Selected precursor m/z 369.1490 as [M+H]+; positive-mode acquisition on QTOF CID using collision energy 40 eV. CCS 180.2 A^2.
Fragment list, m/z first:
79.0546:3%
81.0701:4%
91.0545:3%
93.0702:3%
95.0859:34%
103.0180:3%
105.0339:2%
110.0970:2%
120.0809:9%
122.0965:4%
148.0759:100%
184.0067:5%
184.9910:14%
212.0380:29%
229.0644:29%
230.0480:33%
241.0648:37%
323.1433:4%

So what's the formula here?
C17H24N2O5S
Which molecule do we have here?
(1r,4r)-4-{[3-(dimethylcarbamoyl)benzenesulfonamido]methyl}cyclohexane-1-carboxylic acid
Top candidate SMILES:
CN(C)C(=O)c1cccc(S(=O)(=O)NCC2CCC(C(=O)O)CC2)c1
